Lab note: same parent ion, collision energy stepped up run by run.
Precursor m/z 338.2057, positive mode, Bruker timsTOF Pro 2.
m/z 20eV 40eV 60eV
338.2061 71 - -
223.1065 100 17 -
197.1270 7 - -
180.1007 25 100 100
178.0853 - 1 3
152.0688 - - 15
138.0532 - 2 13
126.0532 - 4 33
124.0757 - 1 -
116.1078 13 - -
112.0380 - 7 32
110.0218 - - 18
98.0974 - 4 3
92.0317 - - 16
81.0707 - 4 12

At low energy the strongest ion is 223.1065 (C9H14F3N2O+), but at high energy 180.1007 (C8H13F3N+) outgrows it.
adduct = [M+H]+
fragments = 223.1065 C9H14F3N2O+, 180.1007 C8H13F3N+, 152.0688 C6H9F3N+, 138.0532 C5H7F3N+, 126.0532 C4H7F3N+, 116.1078 C6H14NO+, 112.0380 C3H5F3N+, 110.0218 C3H3F3N+
formula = C15H26F3N3O2
smiles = O=C(NCC1CCN(CC(F)(F)F)CC1)NC1CCC(O)CC1
